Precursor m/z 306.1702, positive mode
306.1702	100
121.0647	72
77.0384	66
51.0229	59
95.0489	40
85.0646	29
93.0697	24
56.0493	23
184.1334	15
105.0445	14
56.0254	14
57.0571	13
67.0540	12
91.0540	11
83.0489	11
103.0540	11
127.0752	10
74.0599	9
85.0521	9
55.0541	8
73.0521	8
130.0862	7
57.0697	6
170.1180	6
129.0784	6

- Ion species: [M+H]+
- Monoisotopic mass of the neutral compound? 305.1627
- Formulas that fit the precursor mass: C17H23NO4 (+0.7 ppm), C10H23N7O2S (-1.5 ppm), C12H24ClN5O2 (+3.5 ppm), C12H23F4NO3 (+5.0 ppm); 9 CHNOPSFCl formulas within 5 ppm
- MolecularFormula: C17H23NO4
- Write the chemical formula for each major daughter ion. 121.0647 C8H9O+, 95.0489 C6H7O+, 85.0646 C5H9O+, 77.0384 C6H5+, 51.0229 C4H3+
- What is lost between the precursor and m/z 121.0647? C9H15NO3
- Which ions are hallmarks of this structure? 77.0384 = phenyl
- Write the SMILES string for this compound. CC(Oc1ccccc1)C(=O)N1CC(OCC2CCOC2)C1
- Instrument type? Orbitrap ID-X, MSn scans merged into one pseudo-MS2
- Energy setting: merged NCE 20/30/40/60
